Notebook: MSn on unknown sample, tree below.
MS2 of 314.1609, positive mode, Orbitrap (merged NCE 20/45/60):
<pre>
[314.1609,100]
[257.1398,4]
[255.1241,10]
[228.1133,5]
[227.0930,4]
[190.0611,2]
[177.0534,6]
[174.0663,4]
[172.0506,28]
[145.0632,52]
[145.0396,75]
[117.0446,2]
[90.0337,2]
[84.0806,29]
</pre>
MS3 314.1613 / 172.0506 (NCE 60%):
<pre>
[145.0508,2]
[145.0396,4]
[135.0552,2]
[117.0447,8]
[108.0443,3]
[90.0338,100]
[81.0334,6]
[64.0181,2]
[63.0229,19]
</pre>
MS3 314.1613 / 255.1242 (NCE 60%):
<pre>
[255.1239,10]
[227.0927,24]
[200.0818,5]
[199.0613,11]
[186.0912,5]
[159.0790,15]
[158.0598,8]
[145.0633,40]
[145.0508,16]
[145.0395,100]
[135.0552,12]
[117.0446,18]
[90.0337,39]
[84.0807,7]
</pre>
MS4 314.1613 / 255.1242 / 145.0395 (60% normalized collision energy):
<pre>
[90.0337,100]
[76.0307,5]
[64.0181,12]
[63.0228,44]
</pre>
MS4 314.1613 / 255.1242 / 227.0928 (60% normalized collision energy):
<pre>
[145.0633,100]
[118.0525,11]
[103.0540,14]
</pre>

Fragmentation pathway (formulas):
C16H20N5O2+, minus C7H14N2O gives C9H6N3O+
C16H20N5O2+, minus C2H5NO gives C14H15N4O+, minus C2H4 gives C12H11N4O+
Precursor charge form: [M+H]+. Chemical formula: C16H19N5O2. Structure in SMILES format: CNC(=O)C1CCCCN1C(=O)c1ccc(-n2cnnc2)cc1.
